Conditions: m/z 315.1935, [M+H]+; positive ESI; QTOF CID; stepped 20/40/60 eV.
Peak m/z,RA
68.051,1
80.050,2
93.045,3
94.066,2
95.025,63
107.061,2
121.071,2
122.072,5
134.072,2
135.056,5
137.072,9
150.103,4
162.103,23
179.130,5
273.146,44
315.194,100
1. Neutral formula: C16H22N6O
2. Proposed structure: c1(CNC(=O)c2ccnn2C(C)C)nnc(C2CC2)n1C1CC1
3. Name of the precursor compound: N-[(4,5-dicyclopropyl-4H-1,2,4-triazol-3-yl)methyl]-1-(propan-2-yl)-1H-pyrazole-5-carboxamide
